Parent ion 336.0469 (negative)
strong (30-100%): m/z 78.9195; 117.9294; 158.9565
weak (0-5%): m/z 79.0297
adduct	[M-H]-
formula	C13H16BrN5O
fragments	158.9565 C4H4BrN2-; 79.0297 C4H3N2-; 78.9195 Br-
groups	amide; imidazole; pyrazole; aryl bromide
smiles	Cc1cn2c(n1)CCC(NC(=O)c1[nH]nc(C)c1Br)C2
instrument	Bruker timsTOF Pro 2
collision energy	40 eV
ccs	177.2
